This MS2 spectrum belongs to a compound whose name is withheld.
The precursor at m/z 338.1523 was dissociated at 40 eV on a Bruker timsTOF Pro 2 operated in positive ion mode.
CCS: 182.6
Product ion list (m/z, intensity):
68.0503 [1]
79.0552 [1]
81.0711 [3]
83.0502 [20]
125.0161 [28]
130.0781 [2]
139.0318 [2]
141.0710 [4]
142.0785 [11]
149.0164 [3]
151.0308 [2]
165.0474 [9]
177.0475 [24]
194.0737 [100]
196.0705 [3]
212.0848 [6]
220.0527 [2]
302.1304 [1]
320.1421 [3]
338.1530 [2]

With [M+H]+ as the ion type, we get M = 338.1523 - 1.0073 = 337.1450.
Elemental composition C18H24ClNO3 (+1.6 ppm, RDBE 7), picked from 48 formulas within 10 ppm.
Taking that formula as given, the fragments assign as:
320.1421 C18H23ClNO2+, loss of water (H2O)
212.0848 C11H15ClNO+, loss of C7H10O2
194.0737 C11H13ClN+, loss of C7H12O3
177.0475 C11H10Cl+, loss of C7H15NO3
165.0474 C10H10Cl+, loss of C8H15NO3
142.0785 C11H10+, loss of C7H15ClNO3
141.0710 C11H9+, loss of C7H16ClNO3
125.0161 C7H6Cl+, loss of C11H19NO3; chlorobenzyl
83.0502 C5H7O+, loss of C13H18ClNO2
Annotation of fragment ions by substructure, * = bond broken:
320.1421 *C1(Cc2cccc(Cl)c2)CCN(C(=O)CC2CCOCC2)C1
212.0848 *N1CCC(O)(Cc2cccc(Cl)c2)C1
194.0737 *N1CCC(*)(Cc2cccc(Cl)c2)C1
125.0161 *Cc1cccc(Cl)c1
ID: C(=O)(CC1CCOCC1)N1CCC(O)(Cc2cccc(Cl)c2)C1  FORMULA: C18H24ClNO3
